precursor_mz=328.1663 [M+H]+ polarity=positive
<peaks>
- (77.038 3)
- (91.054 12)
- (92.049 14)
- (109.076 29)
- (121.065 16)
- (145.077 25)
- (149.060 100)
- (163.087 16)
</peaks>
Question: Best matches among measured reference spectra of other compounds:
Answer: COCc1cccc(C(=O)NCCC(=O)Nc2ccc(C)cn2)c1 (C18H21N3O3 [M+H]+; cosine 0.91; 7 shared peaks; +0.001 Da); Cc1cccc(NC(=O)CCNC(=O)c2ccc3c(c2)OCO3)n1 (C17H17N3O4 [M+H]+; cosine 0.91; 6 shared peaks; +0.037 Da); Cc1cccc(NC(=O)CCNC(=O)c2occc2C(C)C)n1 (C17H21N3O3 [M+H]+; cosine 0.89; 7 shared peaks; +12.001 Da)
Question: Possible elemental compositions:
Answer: C18H21N3O3 (+2.2 ppm), C15H28ClF2NS (-2.7 ppm), C12H22N7O2P (+5.4 ppm), C13H21F4N3O2 (+6.2 ppm); 36 CHNOPSFCl formulas within 10 ppm
Question: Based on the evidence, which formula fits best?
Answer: C18H21N3O3
Question: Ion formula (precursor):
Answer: C18H22N3O3+
Question: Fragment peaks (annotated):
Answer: 149.060 C9H9O2+, 145.077 C9H9N2+, 109.076 C6H9N2+
Question: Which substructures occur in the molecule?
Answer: amide, methoxy, benzene ring, pyridine
Question: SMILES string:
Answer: COc1cc(C(=O)NCCC(=O)Nc2ccc(C)cn2)ccc1C
Question: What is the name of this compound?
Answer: 3-[(3-methoxy-4-methylphenyl)formamido]-N-(5-methylpyridin-2-yl)propanamide
Question: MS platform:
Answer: Bruker timsTOF Pro 2
Question: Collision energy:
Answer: 40 eV
Question: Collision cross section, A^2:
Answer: 184.3
